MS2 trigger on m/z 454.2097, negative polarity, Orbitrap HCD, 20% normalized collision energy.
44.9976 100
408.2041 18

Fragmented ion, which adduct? [M+HCOO]-
Proposed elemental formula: C22H27N5O3
Major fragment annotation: 408.2041 C22H26N5O3-
Structure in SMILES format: Cc1noc(-c2ccc(N3CCCC(C(=O)NC(C)CCc4ccco4)C3)nc2)n1
